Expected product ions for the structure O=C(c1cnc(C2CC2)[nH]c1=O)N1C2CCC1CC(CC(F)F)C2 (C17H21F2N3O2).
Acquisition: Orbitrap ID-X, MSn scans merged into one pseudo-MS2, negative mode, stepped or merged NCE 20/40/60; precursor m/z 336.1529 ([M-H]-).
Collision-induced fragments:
0-5% | 41.9982 [CNO-] / 106.0534 [C6H6N2-] / 118.0296 [C7H4NO-] / 134.0481 [C7H6N2O-] / 316.1463 [C17H19FN3O2-]
5-30% | 65.9981 / 66.0346 [C4H4N-] / 90.0349 [C6H4N-] / 135.0564 [C7H7N2O-] / 178.0620 [C8H8N3O2-]
30-100% | 336.1528 [C17H20F2N3O2-]
